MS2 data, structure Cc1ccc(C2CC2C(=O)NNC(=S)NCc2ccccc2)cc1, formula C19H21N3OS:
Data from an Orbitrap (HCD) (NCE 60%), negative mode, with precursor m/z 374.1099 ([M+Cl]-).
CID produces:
MZ & RA [%] & annotation \\
41.998 & 5 & CNO- \\
57.009 & 6 & CHN2O- \\
57.975 & 18 & CNS- \\
71.978 & 63 & CN2S- \\
97.040 & 5 & C4H5N2O- \\
131.061 & 7 &  \\
131.086 & 21 & C10H11- \\
189.102 & 100 & C11H13N2O- \\
199.087 & 19 &  \\
213.090 & 20 &  \\
